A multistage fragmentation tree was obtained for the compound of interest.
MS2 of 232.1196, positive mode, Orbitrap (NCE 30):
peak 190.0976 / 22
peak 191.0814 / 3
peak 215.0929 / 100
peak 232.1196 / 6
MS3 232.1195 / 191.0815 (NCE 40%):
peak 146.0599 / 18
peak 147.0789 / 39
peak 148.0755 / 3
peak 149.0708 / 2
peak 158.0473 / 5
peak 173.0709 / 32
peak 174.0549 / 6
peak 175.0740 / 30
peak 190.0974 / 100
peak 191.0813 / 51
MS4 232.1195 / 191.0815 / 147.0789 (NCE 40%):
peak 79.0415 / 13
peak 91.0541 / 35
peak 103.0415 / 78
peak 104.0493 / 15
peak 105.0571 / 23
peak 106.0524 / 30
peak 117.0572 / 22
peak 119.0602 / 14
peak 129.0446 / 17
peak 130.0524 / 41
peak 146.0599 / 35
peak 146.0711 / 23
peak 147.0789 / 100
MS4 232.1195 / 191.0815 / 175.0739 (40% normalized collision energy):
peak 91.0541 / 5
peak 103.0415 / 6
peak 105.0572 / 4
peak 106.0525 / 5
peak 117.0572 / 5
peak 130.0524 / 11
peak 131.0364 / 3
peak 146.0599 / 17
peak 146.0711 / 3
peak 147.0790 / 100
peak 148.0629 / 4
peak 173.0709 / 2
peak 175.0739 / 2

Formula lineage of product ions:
C11H14N5O+, minus C3H5 gives C8H9N5O+, minus N2O gives C8H9N3+
Adduct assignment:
[M+H]+
Formula:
C11H13N5O
Inferred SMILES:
COc1ccc2c(C)nc(N=C(N)N)nc2c1
Exam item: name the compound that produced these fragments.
MPO-IN-28
